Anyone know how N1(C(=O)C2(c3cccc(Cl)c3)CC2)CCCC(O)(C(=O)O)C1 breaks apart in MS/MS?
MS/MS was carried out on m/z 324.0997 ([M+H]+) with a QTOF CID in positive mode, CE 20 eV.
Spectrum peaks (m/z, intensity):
over 30%: m/z 151.032 179.027 324.101
5 to 30%: m/z 128.072 278.095 100.076
up to 5%: m/z 116.063 115.055 296.106
